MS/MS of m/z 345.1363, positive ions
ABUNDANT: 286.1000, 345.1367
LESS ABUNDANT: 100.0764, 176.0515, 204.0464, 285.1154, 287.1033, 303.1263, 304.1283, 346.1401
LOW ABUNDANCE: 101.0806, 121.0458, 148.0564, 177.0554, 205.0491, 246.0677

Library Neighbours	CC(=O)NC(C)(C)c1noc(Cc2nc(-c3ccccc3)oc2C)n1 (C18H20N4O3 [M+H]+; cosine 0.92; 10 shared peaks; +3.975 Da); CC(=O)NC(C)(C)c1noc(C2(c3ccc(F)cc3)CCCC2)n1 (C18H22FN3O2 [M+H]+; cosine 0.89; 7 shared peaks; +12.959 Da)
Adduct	[M+H]+
Neutral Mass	344.1285
Formula	C17H17FN4O3
Smiles	CC(=O)NC(C)(C)c1noc(Cc2coc(-c3ccc(F)cc3)n2)n1
Instrument	Bruker timsTOF Pro 2
Collision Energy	20 eV
Ccs	175.2
